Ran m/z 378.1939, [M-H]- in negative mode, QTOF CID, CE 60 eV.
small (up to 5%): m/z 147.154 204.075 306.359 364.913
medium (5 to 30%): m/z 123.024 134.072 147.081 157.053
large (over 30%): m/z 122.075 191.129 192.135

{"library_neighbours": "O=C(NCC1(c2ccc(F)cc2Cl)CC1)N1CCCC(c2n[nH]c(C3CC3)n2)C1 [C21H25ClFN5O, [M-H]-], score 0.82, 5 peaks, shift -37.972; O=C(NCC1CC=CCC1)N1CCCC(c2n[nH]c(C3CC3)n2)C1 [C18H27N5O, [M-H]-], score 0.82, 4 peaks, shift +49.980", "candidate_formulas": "C21H25N5O2 (+0.9 ppm), C16H28F3N5S (-1.5 ppm), C16H26ClN9 (+3.2 ppm), C11H28F3N7O2S (+9.1 ppm); 43 CHNOPSFCl formulas within 10 ppm", "formula": "C21H25N5O2", "precursor_ion": "C21H24N5O2-", "fragments": "191.129 C10H15N4-, 157.053 C8H5N4-, 134.072 C7H8N3-", "smiles": "COc1ccc2[nH]cc(CC(=O)N3CCCC(c4n[nH]c(C5CC5)n4)C3)c2c1"}
